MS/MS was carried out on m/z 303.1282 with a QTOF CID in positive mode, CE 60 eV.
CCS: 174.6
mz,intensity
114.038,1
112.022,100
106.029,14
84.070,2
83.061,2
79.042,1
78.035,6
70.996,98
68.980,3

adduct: [M+H]+
neutral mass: 302.1201
precursor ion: C15H19N4OS+
fragments: 112.022 C5H6NS+; 106.029 C6H4NO+; 78.035 C5H4N+
formula: C15H18N4OS
rdbe: 9
groups: amide; tertiary amine; pyridine; piperazine; thiazole
smiles: Cc1nc(CN2CCN(C(=O)c3ccncc3)CC2)cs1
name: 1-[(2-methyl-1,3-thiazol-4-yl)methyl]-4-(pyridine-4-carbonyl)piperazine
